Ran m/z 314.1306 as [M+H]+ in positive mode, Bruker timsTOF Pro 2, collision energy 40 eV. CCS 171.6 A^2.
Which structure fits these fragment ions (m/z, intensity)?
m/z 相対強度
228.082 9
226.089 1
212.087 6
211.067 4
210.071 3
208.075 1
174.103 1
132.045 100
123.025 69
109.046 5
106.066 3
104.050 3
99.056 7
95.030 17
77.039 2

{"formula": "C17H16FN3O2", "name": "3-fluoro-N-{2-[(2-oxoimidazolidin-1-yl)methyl]phenyl}benzamide", "smiles": "O=C(Nc1ccccc1CN1CCNC1=O)c1cccc(F)c1"}
